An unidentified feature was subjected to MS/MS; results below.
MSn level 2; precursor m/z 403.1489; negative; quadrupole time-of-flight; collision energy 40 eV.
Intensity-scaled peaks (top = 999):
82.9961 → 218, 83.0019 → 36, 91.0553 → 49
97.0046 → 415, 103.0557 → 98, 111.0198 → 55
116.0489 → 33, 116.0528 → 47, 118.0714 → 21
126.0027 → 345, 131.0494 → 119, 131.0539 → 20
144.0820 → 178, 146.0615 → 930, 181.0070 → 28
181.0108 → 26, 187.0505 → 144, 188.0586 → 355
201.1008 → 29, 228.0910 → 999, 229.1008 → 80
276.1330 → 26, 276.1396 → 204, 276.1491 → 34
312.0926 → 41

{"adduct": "[M-H]-", "formula": "C24H24N2O2S", "smiles": "c1ccccc1CC(NC(=O)c1cccs1)C(=O)NC1CCCc2ccccc21"}
